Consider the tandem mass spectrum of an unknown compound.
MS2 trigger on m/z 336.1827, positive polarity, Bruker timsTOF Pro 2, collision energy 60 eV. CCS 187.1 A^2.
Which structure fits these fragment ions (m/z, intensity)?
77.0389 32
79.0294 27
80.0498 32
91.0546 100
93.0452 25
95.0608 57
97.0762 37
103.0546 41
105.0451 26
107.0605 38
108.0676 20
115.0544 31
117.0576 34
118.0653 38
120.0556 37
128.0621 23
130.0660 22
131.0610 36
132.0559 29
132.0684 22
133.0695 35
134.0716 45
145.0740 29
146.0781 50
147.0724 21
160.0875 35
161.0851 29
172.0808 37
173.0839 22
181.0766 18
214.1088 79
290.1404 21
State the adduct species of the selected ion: [M+H]+. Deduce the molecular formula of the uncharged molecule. C19H21N5O. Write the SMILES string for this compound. Cc1cc(C)n(-c2ccc(N3CCOC(c4ccccc4)C3)nn2)n1.
